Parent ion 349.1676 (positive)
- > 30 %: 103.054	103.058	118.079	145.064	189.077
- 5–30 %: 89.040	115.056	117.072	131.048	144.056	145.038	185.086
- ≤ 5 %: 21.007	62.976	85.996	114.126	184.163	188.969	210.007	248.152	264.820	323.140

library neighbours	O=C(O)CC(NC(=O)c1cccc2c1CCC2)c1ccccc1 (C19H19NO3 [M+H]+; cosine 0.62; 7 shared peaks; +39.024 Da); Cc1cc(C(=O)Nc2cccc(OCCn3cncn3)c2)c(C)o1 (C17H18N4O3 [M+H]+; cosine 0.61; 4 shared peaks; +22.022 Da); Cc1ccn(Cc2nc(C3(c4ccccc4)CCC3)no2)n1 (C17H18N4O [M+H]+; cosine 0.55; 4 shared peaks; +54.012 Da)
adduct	[M+H]+
formula	C20H20N4O2
fragments	185.086 C10H9N4+; 144.056 C8H6N3+; 118.079 C9H10+; 117.072 C9H9+; 115.056 C9H7+; 89.040 C7H5+
groups	amide, methoxy, benzene ring
smiles	COc1ccc(C(NC(=O)c2cccc(-n3cncn3)c2)C2CC2)cc1
instrument	Bruker timsTOF Pro 2
collision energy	60 eV
ccs	197.7
